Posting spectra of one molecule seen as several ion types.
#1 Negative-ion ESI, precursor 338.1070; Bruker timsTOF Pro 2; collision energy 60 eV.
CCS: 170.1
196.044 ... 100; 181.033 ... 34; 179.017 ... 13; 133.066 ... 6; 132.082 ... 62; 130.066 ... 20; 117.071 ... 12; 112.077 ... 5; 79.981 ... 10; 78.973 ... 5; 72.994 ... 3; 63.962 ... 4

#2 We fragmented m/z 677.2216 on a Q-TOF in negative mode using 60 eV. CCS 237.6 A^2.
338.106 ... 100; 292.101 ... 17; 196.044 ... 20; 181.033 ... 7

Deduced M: 339.1143 from 338.1070 as [M-H]-; 339.1144 from 677.2216 as [2M-H]-.
Neutral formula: C16H21NO5S. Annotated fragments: from the [2M-H]- precursor, 338.106 C16H20NO5S-, 292.101 C15H18NO3S-, 196.044 C9H10NO2S-, 181.033 C9H9O2S-. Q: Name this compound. 2-[1-(2,3-dihydro-1H-indene-5-sulfonyl)piperidin-4-yl]-2-hydroxyacetic acid. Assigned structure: O=C(O)C(O)C1CCN(S(=O)(=O)c2ccc3c(c2)CCC3)CC1.
